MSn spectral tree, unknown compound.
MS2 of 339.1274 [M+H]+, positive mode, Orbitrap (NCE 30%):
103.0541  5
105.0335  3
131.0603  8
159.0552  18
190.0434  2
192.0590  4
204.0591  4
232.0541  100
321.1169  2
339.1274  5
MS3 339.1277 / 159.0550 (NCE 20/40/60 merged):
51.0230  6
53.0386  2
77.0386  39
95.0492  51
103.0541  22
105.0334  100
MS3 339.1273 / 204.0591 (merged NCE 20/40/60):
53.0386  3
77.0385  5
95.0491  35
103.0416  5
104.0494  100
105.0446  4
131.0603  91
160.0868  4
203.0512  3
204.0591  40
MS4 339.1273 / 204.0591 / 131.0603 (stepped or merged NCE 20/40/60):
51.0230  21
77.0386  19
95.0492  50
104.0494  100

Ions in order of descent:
C18H19N4OS+, minus C8H9NO gives C10H10N3S+
- Identify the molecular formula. C18H18N4OS
- Proposed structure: Cc1ccc(NC(=O)CSc2nnc(-c3ccccc3)n2C)cc1
